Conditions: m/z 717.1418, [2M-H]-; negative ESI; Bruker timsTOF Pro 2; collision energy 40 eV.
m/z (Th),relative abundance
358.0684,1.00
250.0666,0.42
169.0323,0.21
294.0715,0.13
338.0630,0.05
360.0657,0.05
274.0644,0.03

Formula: C14H15F2N3O4S. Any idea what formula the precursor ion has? C28H29F4N6O8S2-. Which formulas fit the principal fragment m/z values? 294.0715 C13H13FN3O2S-. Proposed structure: CCc1ccc(S(=O)(=O)Nc2ccn(CC(F)F)n2)cc1C(=O)O.
